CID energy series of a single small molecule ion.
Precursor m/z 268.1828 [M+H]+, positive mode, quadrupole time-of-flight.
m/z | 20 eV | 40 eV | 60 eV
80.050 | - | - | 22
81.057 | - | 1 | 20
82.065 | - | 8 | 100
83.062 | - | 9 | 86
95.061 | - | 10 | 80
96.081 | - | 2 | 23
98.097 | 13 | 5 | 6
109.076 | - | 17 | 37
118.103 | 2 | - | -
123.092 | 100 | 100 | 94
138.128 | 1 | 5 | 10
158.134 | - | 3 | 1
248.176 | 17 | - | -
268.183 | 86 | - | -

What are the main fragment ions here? 248.176 C14H22N3O+, 138.128 C9H16N+, 109.076 C6H9N2+, 98.097 C6H12N+, 96.081 C6H10N+, 83.062 C4H7N2+, 82.065 C5H8N+, 81.057 C5H7N+
Molecular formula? C14H22FN3O
Give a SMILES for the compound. Cn1cc(C(C)(C)C(=O)N2CCCC(C)(F)C2)cn1
